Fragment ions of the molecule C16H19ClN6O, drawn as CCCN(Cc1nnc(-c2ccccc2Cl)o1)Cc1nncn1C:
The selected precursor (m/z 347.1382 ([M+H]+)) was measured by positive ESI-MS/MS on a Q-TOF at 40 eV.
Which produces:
dominant [> 30 %]: m/z 138.9953 137.0161 193.0176 264.0908
intermediate [5–30 %]: m/z 222.0437 96.0566 84.0818 167.1300
Collision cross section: 184.5
